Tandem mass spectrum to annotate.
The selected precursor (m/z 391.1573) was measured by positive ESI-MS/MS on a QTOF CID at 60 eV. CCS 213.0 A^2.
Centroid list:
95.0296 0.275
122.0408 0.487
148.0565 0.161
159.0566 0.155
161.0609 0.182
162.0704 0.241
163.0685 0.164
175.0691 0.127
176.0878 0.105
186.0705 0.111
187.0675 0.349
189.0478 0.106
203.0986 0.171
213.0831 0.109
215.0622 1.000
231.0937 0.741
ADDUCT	[M+H]+
FORMULA	C22H19FN4O2
SMILES	c1(C(C)C)c(C(=O)Nc2ccc(-c3cnco3)cc2)cnn1-c1ccc(F)cc1
